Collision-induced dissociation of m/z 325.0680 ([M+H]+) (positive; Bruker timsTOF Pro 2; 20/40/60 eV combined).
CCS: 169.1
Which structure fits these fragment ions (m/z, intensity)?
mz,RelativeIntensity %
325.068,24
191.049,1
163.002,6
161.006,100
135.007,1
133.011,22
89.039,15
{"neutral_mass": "324.0602", "formula": "C14H16N2O3S2", "smiles": "NS(=O)(=O)CC1CCN(C(=O)c2cc3ccccc3s2)C1"}
